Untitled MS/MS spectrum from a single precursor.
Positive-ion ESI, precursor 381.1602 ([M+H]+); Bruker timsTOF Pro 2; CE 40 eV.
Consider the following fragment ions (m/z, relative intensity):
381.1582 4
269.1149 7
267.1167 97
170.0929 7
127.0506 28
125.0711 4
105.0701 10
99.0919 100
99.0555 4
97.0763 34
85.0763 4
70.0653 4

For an [M+H]+ ion, the uncharged species has mass 381.1602 - 1.0073 = 380.1529 Da.
Q: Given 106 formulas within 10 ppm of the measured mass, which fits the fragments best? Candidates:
C14H25FN4O5S -0.1 ppm, 100%
C10H24N10O2S2 +1.1 ppm, 100%
C17H21F5N2O2 +1.6 ppm, 100%
C15H18F2N8O2 +2.2 ppm, 100%
C17H24N4O4S +2.9 ppm, 100%
The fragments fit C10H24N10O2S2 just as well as C17H24N4O4S, but the true formula is C17H24N4O4S (+2.9 ppm, RDBE 8).
Explaining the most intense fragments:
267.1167 C13H19N2O2S+, loss of C4H6N2O2
170.0929 C7H12N3O2+, loss of C10H13NO2S
127.0506 C5H7N2O2+, loss of C12H18N2O2S
105.0701 C8H9+, loss of C9H16N4O4S
99.0919 C5H11N2+, loss of C12H14N2O4S
97.0763 C5H9N2+, loss of C12H16N2O4S
70.0653 C4H8N+, loss of C13H17N3O4S
Annotation: Cc1ccc(S(=O)(=O)N2CCN(CC(=O)N3CCNC3=O)CC2)c(C)c1, C17H24N4O4S
